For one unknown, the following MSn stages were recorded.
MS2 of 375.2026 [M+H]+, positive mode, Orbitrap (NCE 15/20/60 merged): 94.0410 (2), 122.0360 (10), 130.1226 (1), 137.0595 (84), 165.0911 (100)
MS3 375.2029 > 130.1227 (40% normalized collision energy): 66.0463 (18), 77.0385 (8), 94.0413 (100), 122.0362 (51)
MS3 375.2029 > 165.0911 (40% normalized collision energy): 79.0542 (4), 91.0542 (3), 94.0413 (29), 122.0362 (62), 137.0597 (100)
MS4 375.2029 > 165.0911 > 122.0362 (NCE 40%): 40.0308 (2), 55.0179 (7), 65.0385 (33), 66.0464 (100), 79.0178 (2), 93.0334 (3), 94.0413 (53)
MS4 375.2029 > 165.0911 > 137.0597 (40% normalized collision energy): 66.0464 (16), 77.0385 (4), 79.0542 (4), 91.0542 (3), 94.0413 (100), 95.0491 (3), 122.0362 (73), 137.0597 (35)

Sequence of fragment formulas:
C19H27N4O4+ -(C9H14N4O2)-> C10H13O2+ -(C3H7)-> C7H6O2+
C19H27N4O4+ -(C9H14N4O2)-> C10H13O2+ -(C2H4)-> C8H9O2+
formula: C19H26N4O4
smiles: CCOc1ccc(CNC(=O)N2CCCC(c3nc(C)no3)C2)cc1OC
